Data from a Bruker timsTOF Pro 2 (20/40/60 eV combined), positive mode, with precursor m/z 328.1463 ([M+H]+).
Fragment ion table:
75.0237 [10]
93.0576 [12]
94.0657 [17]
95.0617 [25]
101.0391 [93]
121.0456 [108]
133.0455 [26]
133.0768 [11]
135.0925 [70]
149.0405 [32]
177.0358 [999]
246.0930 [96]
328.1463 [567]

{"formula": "C18H18FN3O2", "smiles": "Cc1c(C(=O)N2CCCC2c2cnn(C)c2)oc2ccc(F)cc12"}
